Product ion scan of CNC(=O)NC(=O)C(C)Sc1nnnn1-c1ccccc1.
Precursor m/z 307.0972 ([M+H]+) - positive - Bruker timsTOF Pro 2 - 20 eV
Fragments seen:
INTENSE, >30% at m/z 177.048, 276.055.
MODERATE, 5-30% at m/z 104.017, 119.061, 129.066, 133.043, 136.022, 150.026, 161.038, 179.045, 205.043, 233.045, 250.076.
FAINT, <5% at m/z 76.022, 86.990, 145.041.
Collision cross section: 168.3
